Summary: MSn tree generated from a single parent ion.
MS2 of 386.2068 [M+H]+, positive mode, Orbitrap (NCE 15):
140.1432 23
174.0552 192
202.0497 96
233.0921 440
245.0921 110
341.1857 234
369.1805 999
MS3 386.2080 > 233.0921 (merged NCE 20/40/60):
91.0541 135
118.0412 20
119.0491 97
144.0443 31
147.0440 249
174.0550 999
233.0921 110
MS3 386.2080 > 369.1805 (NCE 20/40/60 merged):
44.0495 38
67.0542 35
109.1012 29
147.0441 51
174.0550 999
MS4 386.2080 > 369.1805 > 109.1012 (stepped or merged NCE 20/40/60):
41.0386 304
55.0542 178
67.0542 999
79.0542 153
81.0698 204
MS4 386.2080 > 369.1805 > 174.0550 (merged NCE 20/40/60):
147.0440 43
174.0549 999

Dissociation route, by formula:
C21H28N3O4+ -(C9H15NO)-> C12H13N2O3+
C21H28N3O4+ -(H3N)-> C21H25N2O4+ -(C13H12N2O4)-> C8H13+
C21H28N3O4+ -(H3N)-> C21H25N2O4+ -(C11H17NO2)-> C10H8NO2+
Formula: C21H27N3O4
Smiles: Cc1ccc2c(c1)C(=O)N(CC(=O)N(CCC1CCCCC1)CC(N)=O)C2=O
